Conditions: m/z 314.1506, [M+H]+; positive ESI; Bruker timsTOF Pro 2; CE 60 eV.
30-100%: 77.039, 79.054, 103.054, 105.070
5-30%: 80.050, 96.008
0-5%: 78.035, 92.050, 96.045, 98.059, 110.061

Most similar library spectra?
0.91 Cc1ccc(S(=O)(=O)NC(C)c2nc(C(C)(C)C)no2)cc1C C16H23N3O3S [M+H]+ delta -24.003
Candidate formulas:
C11H25Cl2N5O (-0.9 ppm), C17H19N3O3 (+2.2 ppm), C12H28ClN3S2 (+6.4 ppm), C10H16FN9O2 (+7.1 ppm); 35 CHNOPSFCl formulas within 10 ppm
Predicted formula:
C17H19N3O3
Structure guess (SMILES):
c1ccccc1CCN1CC(CNC(=O)c2ccon2)CC1=O
